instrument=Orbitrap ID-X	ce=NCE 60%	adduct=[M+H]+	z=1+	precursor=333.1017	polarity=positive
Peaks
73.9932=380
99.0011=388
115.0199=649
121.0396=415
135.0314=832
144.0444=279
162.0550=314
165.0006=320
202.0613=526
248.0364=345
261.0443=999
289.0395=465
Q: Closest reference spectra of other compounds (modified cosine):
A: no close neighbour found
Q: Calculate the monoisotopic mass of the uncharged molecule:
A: 332.0943
Q: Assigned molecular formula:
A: C15H16N4O3S
Q: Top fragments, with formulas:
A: 289.0395 C12H9N4O3S+, 261.0443 C11H9N4O2S+
Q: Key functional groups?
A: benzene ring
Q: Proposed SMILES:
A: CCOc1cccc(-c2nn3c(=O)c(C)nnc3s2)c1OCC
